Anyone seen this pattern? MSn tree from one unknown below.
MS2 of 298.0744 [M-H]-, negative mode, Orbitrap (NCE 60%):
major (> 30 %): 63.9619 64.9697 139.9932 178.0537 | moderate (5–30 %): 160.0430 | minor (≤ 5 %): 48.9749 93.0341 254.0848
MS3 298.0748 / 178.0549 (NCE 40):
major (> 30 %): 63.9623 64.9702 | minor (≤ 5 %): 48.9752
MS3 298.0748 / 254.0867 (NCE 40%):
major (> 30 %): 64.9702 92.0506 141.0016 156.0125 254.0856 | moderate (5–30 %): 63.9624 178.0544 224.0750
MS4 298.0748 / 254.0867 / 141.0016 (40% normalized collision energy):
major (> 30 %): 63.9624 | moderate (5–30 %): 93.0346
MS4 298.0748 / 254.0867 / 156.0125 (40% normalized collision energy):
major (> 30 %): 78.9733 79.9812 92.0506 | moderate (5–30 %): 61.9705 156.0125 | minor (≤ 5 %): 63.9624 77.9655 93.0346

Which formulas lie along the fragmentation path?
C13H16NO5S-, minus C7H4O2 gives C6H12NO3S-
C13H16NO5S-, minus CO2 gives C12H16NO3S-, minus C6H11NO gives C6H5O2S-
C13H16NO5S-, minus CO2 gives C12H16NO3S-, minus C6H10O gives C6H6NO2S-
1. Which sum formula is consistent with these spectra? C13H17NO5S
2. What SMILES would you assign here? O=C(O)c1ccc(S(=O)(=O)NCC2CCOCC2)cc1
